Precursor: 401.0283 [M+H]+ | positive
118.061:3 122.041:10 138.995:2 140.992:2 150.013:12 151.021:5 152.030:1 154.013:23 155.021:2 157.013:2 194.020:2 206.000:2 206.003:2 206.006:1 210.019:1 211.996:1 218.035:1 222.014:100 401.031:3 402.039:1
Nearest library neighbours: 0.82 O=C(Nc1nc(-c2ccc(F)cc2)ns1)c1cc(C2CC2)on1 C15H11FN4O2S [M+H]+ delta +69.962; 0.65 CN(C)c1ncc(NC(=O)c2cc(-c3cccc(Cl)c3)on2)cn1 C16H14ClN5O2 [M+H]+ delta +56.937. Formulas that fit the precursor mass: C10H15Cl2N6O5P (-2.1 ppm), C18H10ClFN4O2S (+3.3 ppm), C16H14Cl2N2O6 (-4.7 ppm), C10H11F3N6O4S2 (-6.3 ppm), C20H9N4O2PS (+6.6 ppm); 260 CHNOPSFCl formulas within 10 ppm. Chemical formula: C18H10ClFN4O2S. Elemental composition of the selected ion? C18H11ClFN4O2S+. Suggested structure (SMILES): O=C(Nc1nc(-c2ccc(F)cc2)ns1)c1cc(-c2ccccc2Cl)on1. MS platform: Bruker timsTOF Pro 2. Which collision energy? 40 eV. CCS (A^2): 193.9.
